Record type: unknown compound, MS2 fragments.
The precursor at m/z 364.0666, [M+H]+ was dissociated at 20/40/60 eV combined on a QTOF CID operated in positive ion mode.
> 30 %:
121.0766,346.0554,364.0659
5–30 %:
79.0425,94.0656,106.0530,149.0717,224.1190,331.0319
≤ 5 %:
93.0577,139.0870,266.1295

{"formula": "C16H18BrN3O2", "smiles": "COc1cc(Br)cc(C)c1NC(=O)c1cc(N(C)C)ccn1"}
